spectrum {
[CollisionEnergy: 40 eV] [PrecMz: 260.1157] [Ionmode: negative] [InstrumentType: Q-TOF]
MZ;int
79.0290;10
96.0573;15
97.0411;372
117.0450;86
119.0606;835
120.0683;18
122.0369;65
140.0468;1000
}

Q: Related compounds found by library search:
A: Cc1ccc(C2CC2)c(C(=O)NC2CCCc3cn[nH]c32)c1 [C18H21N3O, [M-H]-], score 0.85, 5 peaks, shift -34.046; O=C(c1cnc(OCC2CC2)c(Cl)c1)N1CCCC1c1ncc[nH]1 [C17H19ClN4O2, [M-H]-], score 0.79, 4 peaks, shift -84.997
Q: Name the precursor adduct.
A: [M-H]-
Q: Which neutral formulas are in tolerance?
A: C12H15N5O2 (+1.5 ppm), C7H18F3N5S (-2.0 ppm), C6H17F2N5O4 (-7.2 ppm); 11 CHNOPSFCl formulas within 10 ppm
Q: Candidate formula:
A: C12H15N5O2
Q: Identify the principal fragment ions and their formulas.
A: 140.0468 C5H6N3O2-; 119.0606 C7H7N2-; 97.0411 C4H5N2O-
Q: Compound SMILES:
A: Cn1cc(C(=O)NC2CCCc3cn[nH]c32)[nH]c1=O
